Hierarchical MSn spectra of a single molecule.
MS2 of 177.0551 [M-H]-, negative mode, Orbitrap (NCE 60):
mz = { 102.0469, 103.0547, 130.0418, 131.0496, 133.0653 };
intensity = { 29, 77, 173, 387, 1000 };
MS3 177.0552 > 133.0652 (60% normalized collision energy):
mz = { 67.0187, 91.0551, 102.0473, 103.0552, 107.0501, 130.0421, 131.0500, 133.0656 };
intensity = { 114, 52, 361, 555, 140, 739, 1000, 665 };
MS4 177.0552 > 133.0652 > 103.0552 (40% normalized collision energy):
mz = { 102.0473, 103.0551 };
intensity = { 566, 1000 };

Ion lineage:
C10H9O3- -(CO2)-> C9H9O- -(CH2O)-> C8H7-
Formula	C10H10O3
Smiles	O=C(O)C1CCc2cccc(O)c21
